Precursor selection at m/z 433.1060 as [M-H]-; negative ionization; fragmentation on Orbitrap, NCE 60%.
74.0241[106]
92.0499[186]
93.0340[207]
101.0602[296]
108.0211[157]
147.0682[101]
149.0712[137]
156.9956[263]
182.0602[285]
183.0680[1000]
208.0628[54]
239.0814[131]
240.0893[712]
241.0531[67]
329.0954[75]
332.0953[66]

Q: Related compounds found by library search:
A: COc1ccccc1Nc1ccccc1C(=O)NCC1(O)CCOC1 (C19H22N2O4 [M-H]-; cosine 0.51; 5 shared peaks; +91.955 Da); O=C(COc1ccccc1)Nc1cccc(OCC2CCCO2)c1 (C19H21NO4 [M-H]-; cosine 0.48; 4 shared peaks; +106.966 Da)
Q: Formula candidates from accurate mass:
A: C23H27ClO2S2 (-1.9 ppm), C19H24ClFO8 (-2.5 ppm), C20H22N2O7S (-3.4 ppm), C15H20ClFN6O6 (+3.7 ppm); 138 CHNOPSFCl formulas within 5 ppm
Q: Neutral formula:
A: C20H22N2O7S
Q: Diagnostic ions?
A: 74.0241 = glycinate
Q: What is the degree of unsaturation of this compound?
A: 11
Q: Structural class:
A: Benzenoids > Benzene and substituted derivatives > Benzoic acids and derivatives
Q: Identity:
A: Sivelestat
Q: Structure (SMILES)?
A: OC(=O)CNC(=O)c1ccccc1NS(=O)(=O)c1ccc(OC(=O)C(C)(C)C)cc1
